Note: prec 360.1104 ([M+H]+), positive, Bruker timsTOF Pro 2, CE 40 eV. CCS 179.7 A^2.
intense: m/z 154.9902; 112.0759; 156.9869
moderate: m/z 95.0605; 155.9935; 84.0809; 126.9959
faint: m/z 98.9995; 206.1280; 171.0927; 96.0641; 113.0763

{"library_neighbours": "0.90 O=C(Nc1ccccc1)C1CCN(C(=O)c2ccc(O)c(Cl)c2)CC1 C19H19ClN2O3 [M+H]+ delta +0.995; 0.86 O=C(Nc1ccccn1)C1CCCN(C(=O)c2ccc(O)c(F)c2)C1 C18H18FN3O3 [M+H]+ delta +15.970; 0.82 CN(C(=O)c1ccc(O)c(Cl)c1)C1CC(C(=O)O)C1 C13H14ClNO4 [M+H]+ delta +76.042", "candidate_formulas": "C10H22ClN5O5S (+0.3 ppm), C18H18ClN3O3 (-1.5 ppm), C14H13F4N5O2 (+7.2 ppm), C16H15ClFN7 (-8.4 ppm); 89 CHNOPSFCl formulas within 10 ppm", "formula": "C18H18ClN3O3", "fragments": "154.9902 C7H4ClO2+; 126.9959 C6H4ClO+; 112.0759 C6H10NO+; 95.0605 C5H7N2+; 84.0809 C5H10N+", "diagnostic_ions": "84.0809 = tetrahydropyridinium (piperidine type)", "smiles": "c1(Cl)cc(C(=O)N2CCC(C(=O)Nc3ccccn3)CC2)ccc1O"}
